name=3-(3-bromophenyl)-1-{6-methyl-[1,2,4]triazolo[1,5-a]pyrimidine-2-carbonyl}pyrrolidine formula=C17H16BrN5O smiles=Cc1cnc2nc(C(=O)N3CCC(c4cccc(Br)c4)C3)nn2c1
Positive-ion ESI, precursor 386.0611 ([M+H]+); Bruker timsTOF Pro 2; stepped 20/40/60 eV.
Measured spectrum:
93.0453 (92), 106.0404 (31), 115.0548 (103, C9H7+), 128.0624 (69, C10H8+), 129.0702 (293, C10H9+), 130.0780 (429, C10H10+), 135.0668 (42, C6H7N4+), 161.0462 (690, C7H5N4O+), 168.9652 (53, C7H6Br+), 178.0729 (43, C7H8N5O+), 179.0570 (39), 190.0728 (68, C8H8N5O+), 208.9965 (34, C10H10Br+), 386.0618 (999, C17H17BrN5O+)
